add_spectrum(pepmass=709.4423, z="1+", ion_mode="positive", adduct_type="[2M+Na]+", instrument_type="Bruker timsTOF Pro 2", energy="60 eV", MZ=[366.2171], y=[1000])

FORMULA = C20H29N3O2
